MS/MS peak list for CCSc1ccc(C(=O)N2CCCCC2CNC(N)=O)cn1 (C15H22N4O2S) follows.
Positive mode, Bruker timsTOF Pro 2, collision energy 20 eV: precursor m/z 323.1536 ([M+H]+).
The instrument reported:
data:
  140.1189: 124
  166.0326: 1000
  263.1229: 91
  280.1477: 89
  306.1278: 801
  308.1265: 66
